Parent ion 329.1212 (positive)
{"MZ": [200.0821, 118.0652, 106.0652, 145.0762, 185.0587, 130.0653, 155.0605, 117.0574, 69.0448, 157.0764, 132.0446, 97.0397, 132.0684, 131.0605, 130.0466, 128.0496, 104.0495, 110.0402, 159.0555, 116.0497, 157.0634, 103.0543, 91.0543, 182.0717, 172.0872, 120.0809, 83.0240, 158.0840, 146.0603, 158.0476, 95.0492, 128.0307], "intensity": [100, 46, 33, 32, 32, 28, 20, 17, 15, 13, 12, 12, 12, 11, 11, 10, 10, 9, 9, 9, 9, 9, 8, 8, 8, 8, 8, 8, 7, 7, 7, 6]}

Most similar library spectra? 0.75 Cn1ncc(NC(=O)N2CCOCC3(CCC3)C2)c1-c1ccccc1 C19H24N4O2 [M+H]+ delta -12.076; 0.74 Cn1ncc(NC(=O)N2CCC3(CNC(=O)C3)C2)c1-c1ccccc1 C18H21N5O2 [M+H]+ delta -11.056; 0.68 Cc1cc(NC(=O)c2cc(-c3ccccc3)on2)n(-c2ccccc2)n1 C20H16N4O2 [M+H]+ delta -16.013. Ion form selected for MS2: [M+H]+. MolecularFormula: C17H14F2N4O. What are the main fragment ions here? 200.0821 C11H10N3O+, 185.0587 C10H7N3O+, 145.0762 C9H9N2+. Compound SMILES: Cn1ncc(NC(=O)Nc2ccc(F)cc2F)c1-c1ccccc1. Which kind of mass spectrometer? Orbitrap ID-X. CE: NCE 60.
